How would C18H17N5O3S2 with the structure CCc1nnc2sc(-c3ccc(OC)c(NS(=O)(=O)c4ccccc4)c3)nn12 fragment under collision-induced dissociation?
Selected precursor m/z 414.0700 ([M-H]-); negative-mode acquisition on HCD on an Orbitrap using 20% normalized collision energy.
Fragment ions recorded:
INTENSE [>30%]: 414.068. MODERATE [5-30%]: 127.020 399.045. FAINT [<5%]: 335.083.
